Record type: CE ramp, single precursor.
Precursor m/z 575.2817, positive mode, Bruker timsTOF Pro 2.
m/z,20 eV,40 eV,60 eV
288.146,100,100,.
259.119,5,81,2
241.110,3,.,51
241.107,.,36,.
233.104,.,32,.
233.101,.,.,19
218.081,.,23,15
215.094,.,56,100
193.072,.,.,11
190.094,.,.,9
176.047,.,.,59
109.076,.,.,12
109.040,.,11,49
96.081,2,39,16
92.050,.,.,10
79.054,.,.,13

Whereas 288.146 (C14H18N5O2+) is the most intense fragment under gentle conditions, 215.094 (C11H11N4O+) prevails under harsh ones.
Adduct	[2M+H]+
Fragments	288.146 C14H18N5O2+; 259.119 C13H15N4O2+; 241.107 C13H13N4O+; 233.104 C11H13N4O2+; 215.094 C11H11N4O+; 193.072 C8H9N4O2+; 176.047 C8H6N3O2+; 109.076 C6H9N2+
Formula	C14H17N5O2
Smiles	n1(C)ccc(-c2cc(C(=O)NC3CC4(C3)CC4N)no2)n1
Name	N-{1-aminospiro[2.3]hexan-5-yl}-5-(1-methyl-1H-pyrazol-3-yl)-1,2-oxazole-3-carboxamide
